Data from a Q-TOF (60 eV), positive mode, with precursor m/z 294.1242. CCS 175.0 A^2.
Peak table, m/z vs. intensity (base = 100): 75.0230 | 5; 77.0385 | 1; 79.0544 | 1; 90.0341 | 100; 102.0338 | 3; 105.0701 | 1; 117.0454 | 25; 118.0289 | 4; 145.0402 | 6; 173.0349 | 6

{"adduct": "[M+H]+", "formula": "C17H15N3O2", "smiles": "Cc1cc(C)cc(NC(=O)c2cccc(-c3ncon3)c2)c1", "name": "N-(3,5-dimethylphenyl)-3-(1,2,4-oxadiazol-3-yl)benzamide"}
